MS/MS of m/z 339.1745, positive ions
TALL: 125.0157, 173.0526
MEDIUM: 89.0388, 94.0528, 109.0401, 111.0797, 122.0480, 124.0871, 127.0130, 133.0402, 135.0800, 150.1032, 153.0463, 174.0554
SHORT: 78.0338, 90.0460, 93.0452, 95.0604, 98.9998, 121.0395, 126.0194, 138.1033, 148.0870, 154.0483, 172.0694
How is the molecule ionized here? [M+H]+
What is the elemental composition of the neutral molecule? C15H20F2N6O
Annotated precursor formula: C15H21F2N6O+
Assign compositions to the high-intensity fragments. 173.0526 C7H7F2N2O+, 153.0463 C7H6FN2O+, 133.0402 C7H5N2O+, 124.0871 C6H10N3+, 109.0401 C5H5N2O+
Which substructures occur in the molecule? amide, pyrazole
Resolved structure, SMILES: CCc1nc2n(n1)CC(NC(=O)c1cn(CC(F)F)nc1C)CC2
Instrument: Bruker timsTOF Pro 2
CE: 60 eV
Collision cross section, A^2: 183.9
